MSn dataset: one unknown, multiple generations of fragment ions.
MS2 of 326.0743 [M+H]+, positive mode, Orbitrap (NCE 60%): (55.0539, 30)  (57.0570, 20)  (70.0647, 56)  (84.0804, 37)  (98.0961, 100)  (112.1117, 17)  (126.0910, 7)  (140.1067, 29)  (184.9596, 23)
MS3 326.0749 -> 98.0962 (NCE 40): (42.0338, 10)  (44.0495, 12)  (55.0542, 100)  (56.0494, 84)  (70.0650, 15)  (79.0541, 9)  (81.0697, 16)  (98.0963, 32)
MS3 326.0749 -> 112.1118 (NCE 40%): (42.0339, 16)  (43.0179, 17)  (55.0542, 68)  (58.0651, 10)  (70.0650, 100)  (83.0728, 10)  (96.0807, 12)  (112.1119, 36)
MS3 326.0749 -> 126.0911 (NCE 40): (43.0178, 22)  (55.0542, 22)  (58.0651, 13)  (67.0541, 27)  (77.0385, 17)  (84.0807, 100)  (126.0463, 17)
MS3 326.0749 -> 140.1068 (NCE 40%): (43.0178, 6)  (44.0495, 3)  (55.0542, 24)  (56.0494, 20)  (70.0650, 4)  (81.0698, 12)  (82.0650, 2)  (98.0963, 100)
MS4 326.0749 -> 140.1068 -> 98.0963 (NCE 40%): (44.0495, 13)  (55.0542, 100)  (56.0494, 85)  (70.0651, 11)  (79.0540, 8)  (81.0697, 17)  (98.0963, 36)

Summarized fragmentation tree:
C15H21BrNO2+ -(C9H9BrO2)-> C6H12N+
C15H21BrNO2+ -(C8H7BrO2)-> C7H14N+
C15H21BrNO2+ -(C8H9BrO)-> C7H12NO+
C15H21BrNO2+ -(C7H7BrO)-> C8H14NO+ -(C2H2O)-> C6H12N+
Question: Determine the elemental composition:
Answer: C15H20BrNO2
Question: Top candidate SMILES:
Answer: CC1CCCC(C)N1C(=O)COc1ccc(Br)cc1
